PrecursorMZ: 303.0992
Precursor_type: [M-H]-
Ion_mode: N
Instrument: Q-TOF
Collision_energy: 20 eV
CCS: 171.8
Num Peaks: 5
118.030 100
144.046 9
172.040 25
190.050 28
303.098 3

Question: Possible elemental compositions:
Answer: C8H22ClN4O4P (-0.8 ppm), C11H12F4N6 (+1.7 ppm), C15H16N2O5 (+1.8 ppm), C12H20ClF3O3 (+3.8 ppm), C13H15F3N2O3 (+9.9 ppm); 49 CHNOPSFCl formulas within 10 ppm
Question: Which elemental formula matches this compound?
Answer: C15H16N2O5
Question: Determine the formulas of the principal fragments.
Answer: 190.050 C10H8NO3-; 172.040 C10H6NO2-; 118.030 C7H4NO-
Question: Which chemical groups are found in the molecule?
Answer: carboxylic acid; amide; nitrile; benzene ring; morpholine
Question: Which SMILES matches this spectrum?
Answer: CC(Oc1cccc(C#N)c1)C(=O)N1CCOCC1C(=O)O
Question: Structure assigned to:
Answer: 4-[2-(3-cyanophenoxy)propanoyl]morpholine-3-carboxylic acid
